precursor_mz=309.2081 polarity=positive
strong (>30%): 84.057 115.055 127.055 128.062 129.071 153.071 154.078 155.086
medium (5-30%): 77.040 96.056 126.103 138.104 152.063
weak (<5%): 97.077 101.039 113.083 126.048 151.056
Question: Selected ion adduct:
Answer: [M+H]+
Question: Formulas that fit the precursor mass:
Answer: C19H24N4 (+2.4 ppm), C15H32O4S (-4.2 ppm), C11H28N6O2S (+4.5 ppm), C15H30ClFN2O (-7.3 ppm), C16H28N4S (-8.6 ppm); 16 CHNOPSFCl formulas within 10 ppm
Question: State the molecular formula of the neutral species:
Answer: C19H24N4
Question: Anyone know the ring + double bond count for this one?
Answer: 10
Question: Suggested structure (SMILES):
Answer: CCCn1c(C)nnc1CNC(C)c1ccc2ccccc2c1
Question: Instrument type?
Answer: Bruker timsTOF Pro 2
Question: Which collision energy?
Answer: 60 eV
Question: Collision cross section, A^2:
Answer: 169.6
